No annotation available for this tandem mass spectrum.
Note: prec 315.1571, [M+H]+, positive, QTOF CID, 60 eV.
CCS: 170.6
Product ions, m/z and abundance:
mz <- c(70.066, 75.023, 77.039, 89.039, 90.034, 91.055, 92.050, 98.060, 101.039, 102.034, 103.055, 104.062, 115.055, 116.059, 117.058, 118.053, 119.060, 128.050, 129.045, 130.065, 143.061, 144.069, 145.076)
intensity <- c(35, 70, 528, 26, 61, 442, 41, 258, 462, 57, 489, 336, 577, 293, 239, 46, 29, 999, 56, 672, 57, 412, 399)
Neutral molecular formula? C15H18N6O2
Candidate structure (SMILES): c1cc(C(C)NC(=O)C2CCCC(=O)N2)ccc1-c1nn[nH]n1
